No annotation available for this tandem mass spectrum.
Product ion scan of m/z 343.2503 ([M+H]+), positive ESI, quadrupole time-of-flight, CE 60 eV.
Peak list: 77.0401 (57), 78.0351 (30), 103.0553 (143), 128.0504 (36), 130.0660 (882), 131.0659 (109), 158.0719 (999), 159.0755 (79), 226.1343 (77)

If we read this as [M+H]+, the neutral should be 343.2503 - 1.0073 = 342.2430 Da.
Tolerance 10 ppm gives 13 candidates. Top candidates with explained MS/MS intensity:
C20H30N4O +3.1 ppm, 92%
C10H28F2N10O +4.3 ppm, 7%
C17H34N4OS -6.7 ppm, 8%
C13H27FN10 +7.6 ppm, 17%
Preferred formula C20H30N4O -- +3.1 ppm, RDBE 8, strongest fragment support.
Reading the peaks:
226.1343 C14H16N3+, loss of C6H15NO
158.0719 C9H8N3+, loss of C11H23NO
130.0660 C9H8N+, loss of C11H23N3O
128.0504 C9H6N+, loss of C11H25N3O
Structural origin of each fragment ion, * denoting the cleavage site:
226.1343 *Cc1cn(C2CCCC2)nc1-c1ccccn1
158.0719 *Cc1cn(*)nc1-c1ccccn1
Annotation: CC(C)C(CCO)NCc1cn(C2CCCC2)nc1-c1ccccn1, C20H30N4O
